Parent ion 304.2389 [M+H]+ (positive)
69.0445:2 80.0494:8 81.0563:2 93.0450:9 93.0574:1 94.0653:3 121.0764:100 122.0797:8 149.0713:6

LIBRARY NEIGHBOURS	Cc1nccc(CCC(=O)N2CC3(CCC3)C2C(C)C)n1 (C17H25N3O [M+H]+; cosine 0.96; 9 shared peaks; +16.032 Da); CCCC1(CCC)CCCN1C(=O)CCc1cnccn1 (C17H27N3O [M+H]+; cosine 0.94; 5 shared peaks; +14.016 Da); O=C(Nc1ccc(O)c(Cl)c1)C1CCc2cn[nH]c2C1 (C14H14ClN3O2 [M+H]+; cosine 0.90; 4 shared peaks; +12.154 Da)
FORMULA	C18H29N3O
FRAGMENTS	149.0713 C8H9N2O+; 121.0764 C7H9N2+; 93.0450 C5H5N2+; 80.0494 C5H6N+
SMILES	CCCC1(CCC)CCCN1C(=O)CCc1ccnc(C)n1
INSTRUMENT	Bruker timsTOF Pro 2
COLLISION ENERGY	60 eV
CCS	176.9
